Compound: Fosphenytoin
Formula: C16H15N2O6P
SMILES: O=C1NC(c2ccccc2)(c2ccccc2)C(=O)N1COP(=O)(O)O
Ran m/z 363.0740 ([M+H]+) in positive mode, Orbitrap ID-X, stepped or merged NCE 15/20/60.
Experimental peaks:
56.013;3% "C2H2NO+"
83.060;9%
91.054;100% "C7H7+"
97.076;3%
104.049;3% "C7H6N+"
105.033;6%
116.049;3% "C8H6N+"
165.070;6% "C13H9+"
180.080;5% "C13H10N+"
194.096;50% "C14H12N+"
208.076;15% "C14H10NO+"
216.113;21%
237.102;80% "C15H13N2O+"
265.097;12% "C16H13N2O2+"
283.108;14% "C16H15N2O3+"
